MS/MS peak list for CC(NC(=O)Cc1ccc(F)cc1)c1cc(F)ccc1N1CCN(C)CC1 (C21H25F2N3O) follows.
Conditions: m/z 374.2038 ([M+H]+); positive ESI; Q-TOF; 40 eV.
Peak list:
strong (>30%): 178.1034 221.1456 70.0649 [C4H8N+] 206.1221
medium (5-30%): 195.1297 [C11H16FN2+] 150.0715 [C9H9FN+] 136.0558 [C8H7FN+] 192.1057 [C11H13FN2+] 163.0795 [C10H10FN+] 162.0724 149.0642 148.0561 [C9H7FN+]
weak (<5%): 109.0451 [C7H6F+] 190.1026 [C12H13FN+] 176.0871 [C11H11FN+] 138.0715 [C8H9FN+]
CCS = 184.6
